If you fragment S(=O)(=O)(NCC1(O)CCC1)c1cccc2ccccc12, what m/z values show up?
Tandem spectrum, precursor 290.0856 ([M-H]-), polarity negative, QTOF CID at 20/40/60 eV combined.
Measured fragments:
tall: m/z 127.0557 [C10H7-], 142.0670, 191.0176 [C10H7O2S-], 206.0283 [C10H8NO2S-], 290.0863 [C15H16NO3S-]
medium: m/z 143.0502, 262.0550 [C13H12NO3S-]
short: m/z 64.9700 [HO2S-], 169.1020, 226.1226
CCS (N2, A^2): 166.5
